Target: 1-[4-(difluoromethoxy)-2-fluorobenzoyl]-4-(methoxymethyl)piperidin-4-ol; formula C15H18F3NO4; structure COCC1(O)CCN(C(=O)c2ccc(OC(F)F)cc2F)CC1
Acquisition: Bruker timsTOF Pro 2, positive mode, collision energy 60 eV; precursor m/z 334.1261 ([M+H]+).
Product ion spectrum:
S 30-100% at m/z 139.0197.
M 5-30% at m/z 83.0300; 189.0165.
W 0-5% at m/z 111.0246.
